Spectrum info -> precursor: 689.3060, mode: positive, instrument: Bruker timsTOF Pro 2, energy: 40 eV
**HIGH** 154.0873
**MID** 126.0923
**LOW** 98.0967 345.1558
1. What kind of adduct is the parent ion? [2M+H]+
2. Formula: C17H20N4O4
3. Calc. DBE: 10
4. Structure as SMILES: COC(=O)c1n[nH]c2ccc(NC(=O)CN3CCCCCC3=O)cc12
